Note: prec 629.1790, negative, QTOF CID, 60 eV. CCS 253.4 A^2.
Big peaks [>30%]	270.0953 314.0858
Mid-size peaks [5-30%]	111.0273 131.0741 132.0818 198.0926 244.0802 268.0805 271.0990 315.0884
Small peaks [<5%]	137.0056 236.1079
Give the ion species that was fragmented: [2M-H]-
Molecular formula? C17H17NO3S
Compound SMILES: O=C(CCc1cccs1)Nc1ccc(C2CC2C(=O)O)cc1
Title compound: rac-(1R,2R)-2-{4-[3-(thiophen-2-yl)propanamido]phenyl}cyclopropane-1-carboxylic acid
